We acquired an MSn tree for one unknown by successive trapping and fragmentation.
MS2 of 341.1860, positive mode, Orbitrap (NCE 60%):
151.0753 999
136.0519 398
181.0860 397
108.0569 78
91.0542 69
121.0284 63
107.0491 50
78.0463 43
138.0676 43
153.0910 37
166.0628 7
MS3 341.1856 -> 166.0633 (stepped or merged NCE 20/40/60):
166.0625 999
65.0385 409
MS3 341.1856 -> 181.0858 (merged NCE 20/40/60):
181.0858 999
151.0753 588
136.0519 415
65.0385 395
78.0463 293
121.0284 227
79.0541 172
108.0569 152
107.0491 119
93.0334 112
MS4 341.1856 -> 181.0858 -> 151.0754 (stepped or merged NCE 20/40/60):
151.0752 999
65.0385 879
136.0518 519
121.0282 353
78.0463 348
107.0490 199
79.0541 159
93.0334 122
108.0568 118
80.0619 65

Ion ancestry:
C20H25N2O3+ -(C11H15N2)-> C9H10O3+
C20H25N2O3+ -(C10H12N2)-> C10H13O3+ -(CH2O)-> C9H11O2+
Q: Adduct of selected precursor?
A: [M+H]+
Q: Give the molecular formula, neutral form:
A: C20H24N2O3
Q: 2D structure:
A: COc1cc(OC)c(OC)cc1CNCCc1c[nH]c2ccccc12
